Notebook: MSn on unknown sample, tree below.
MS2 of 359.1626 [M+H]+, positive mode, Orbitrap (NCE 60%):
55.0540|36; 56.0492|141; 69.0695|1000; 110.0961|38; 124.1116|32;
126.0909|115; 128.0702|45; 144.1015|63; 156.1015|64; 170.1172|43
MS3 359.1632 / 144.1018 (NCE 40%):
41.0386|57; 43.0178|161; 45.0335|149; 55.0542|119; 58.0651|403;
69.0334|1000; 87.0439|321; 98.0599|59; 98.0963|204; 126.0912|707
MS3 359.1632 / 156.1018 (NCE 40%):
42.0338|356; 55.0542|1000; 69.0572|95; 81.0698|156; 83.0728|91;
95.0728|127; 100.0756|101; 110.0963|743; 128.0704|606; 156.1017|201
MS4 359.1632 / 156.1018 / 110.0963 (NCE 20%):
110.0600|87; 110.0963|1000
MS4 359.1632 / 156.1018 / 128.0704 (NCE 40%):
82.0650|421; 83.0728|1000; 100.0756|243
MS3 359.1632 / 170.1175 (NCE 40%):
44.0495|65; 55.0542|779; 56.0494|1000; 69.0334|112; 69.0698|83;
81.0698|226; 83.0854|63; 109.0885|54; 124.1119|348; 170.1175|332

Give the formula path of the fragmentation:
C16H27N2O5S+, minus C9H13NO3S gives C7H14NO2+
Formula	C16H26N2O5S
Smiles	CCC1C(C(=O)O)CCN1S(=O)(=O)C1CN(C(=O)C2CCCC2)C1
Name	1-[(1-cyclopentanecarbonylazetidin-3-yl)sulfonyl]-2-ethylpyrrolidine-3-carboxylic acid
